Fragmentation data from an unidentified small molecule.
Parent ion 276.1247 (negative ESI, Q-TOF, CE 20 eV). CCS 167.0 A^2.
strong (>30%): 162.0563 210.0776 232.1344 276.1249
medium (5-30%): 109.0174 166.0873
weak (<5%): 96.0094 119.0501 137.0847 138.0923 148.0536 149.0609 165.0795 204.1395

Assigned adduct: [M-H]-. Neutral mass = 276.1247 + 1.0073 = 277.1320 Da.
For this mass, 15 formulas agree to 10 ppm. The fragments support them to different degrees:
C8H19N7O2S -0.4 ppm, 88%
C15H19NO4 +2.1 ppm, 100%
C10H20ClN5O2 +5.1 ppm, 82%
Only C15H19NO4 explains m/z 204.1395, assigning it to C13H18NO-; C8H19N7O2S does not.
Highest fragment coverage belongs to C15H19NO4, which deviates by +2.1 ppm and has RDBE 7.
So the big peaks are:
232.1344 C14H18NO2-, loss of carbon dioxide (CO2)
210.0776 C10H12NO4-, loss of C5H6
166.0873 C9H12NO2-, loss of C6H6O2
162.0563 C9H8NO2-, loss of C6H10O2
149.0609 C9H9O2-, loss of C6H9NO2
109.0174 C5H3NO2-, loss of C10H15O2
Substructure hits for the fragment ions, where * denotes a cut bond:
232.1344 *C(CC(C)C)N1C(=O)C2C3C=CC(C3)C2C1=O
210.0776 *C1C(=O)N(C(CC(C)C)C(=O)O)C(=O)C1*
162.0563 *N1C(=O)C2C3C=CC(C3)C2C1=O
149.0609 *C(=O)C1C2C=CC(C2)C1C(*)=O
Pretty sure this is CC(C)CC(C(=O)O)N1C(=O)C2C3C=CC(C3)C2C1=O - formula checks out as C15H19NO4.
